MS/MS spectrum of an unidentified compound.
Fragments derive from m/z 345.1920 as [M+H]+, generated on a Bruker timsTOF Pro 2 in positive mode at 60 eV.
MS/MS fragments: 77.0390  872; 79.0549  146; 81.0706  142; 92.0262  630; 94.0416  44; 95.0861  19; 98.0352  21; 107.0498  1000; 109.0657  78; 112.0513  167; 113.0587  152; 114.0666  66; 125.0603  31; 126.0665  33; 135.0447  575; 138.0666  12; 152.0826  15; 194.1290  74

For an [M+H]+ ion, the uncharged species has mass 345.1920 - 1.0073 = 344.1847 Da.
Accurate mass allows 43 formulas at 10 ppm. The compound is C18H24N4O3 (-0.3 ppm, 9 rings plus double bonds).
The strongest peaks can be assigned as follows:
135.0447 C8H7O2+, loss of C10H18N4O; methylenedioxybenzyl or methoxybenzoyl
112.0513 C4H6N3O+, loss of C14H19NO2
107.0498 C7H7O+, loss of C11H18N4O2
92.0262 C4H2N3+, loss of C14H23NO3
81.0706 C6H9+, loss of C12H16N4O3
79.0549 C6H7+, loss of C12H18N4O3
77.0390 C6H5+, loss of C12H20N4O3; phenyl
Fragmentation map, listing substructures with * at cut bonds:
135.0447 *C(=O)c1cccc(OC)c1
112.0513 *Cc1n[nH]c(=O)n1C
107.0498 *c1cccc(OC)c1
81.0706 *C1CCCCC1*
Output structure COc1cccc(C(=O)NC2CCCCC2Cc2n[nH]c(=O)n2C)c1, formula C18H24N4O3.
